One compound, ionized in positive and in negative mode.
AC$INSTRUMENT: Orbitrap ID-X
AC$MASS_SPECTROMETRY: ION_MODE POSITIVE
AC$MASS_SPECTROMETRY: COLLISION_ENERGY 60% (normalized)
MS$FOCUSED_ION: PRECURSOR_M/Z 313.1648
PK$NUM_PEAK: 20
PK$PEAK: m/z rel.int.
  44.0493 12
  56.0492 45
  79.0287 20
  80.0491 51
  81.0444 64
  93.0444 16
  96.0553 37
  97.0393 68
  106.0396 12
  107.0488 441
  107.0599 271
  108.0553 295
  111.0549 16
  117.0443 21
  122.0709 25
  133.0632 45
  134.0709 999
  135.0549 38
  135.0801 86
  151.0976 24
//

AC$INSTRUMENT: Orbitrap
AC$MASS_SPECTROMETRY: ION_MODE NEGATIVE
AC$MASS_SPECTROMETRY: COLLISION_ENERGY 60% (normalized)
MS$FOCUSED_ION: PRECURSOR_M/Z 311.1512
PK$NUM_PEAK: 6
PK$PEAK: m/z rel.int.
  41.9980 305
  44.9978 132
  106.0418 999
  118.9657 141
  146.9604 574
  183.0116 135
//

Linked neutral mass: 312.1575 from 313.1648 as [M+H]+, 312.1585 from 311.1512 as [M-H]-
FORMULA	C17H20N4O2
FRAGMENTS	from the [M-H]- precursor, 41.9980 CNO-
SMILES	n1ccnc(N2CC(NC(=O)Cc3ccc(OCC)cc3)C2)c1
